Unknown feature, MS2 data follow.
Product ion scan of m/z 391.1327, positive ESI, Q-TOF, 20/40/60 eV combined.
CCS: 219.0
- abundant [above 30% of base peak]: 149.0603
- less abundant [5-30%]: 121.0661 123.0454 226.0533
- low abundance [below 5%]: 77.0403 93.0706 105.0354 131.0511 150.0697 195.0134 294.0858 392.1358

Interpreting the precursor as [M+H]+ gives M = 391.1327 - 1.0073, i.e. 390.1254 Da.
formula_candidates=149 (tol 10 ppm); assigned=C19H22N2O5S; error=+1.2 ppm; rdbe=10
Assign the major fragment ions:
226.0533 C10H12NO3S+, loss of C9H11NO2
149.0603 C9H9O2+, loss of C10H14N2O3S
123.0454 C7H7O2+, loss of C12H16N2O3S
121.0661 C8H9O+, loss of C11H14N2O4S
Fragment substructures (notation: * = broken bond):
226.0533 *C(=O)c1cc(C)c(C)c(S(=O)(=O)NC)c1
149.0603 *Cc1ccc2c(c1)OCCO2
The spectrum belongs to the C19H22N2O5S compound CNS(=O)(=O)c1cc(C(=O)NCc2ccc3c(c2)OCCO3)cc(C)c1C.
